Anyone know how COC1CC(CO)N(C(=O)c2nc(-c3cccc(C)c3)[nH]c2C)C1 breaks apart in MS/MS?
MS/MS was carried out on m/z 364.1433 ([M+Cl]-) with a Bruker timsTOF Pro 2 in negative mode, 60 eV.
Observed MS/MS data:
171.093:999 266.127:190 170.086:113 199.087:71 196.088:55 80.051:49 214.100:42 198.079:38 172.088:27 215.076:26 215.082:21 264.115:21 170.092:20
CCS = 267.4
